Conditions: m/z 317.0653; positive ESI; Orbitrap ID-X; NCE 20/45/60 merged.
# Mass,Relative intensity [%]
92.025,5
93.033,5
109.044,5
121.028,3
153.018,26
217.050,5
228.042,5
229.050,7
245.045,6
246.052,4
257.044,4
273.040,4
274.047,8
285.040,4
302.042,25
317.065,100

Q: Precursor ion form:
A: [M+H]+
Q: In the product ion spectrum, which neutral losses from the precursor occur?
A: CH3 (a methyl radical) to 302.042
Q: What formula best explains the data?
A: C16H12O7
Q: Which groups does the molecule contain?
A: phenol, methoxy, benzene ring
Q: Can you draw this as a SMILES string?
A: c12cc(O)cc(O)c1c(=O)c(O)c(-c1ccc(OC)c(O)c1)o2
Q: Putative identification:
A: Tamarixetin
Q: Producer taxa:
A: Ginkgo biloba, Chromolaena odorata, Tamarix senegalensis, Tamarix nilotica and 7 more
